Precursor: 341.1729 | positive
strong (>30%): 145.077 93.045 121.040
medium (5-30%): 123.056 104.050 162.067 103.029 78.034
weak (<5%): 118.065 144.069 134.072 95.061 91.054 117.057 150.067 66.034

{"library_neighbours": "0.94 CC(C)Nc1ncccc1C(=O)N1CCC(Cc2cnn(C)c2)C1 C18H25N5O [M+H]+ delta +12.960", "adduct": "[M+H]+", "candidate_formulas": "C12H23F3N6S (-0.2 ppm), C17H20N6O2 (+2.5 ppm), C11H25ClN6O4 (+8.9 ppm); 49 CHNOPSFCl formulas within 10 ppm", "formula": "C17H20N6O2", "fragments": "145.077 C9H9N2+; 121.040 C6H5N2O+; 93.045 C5H5N2+", "smiles": "c1(NC(C)C)ncccc1C(=O)NCCc1nnc(-c2ccco2)[nH]1", "instrument": "Bruker timsTOF Pro 2", "collision_energy": "60 eV", "ccs": "186.7"}
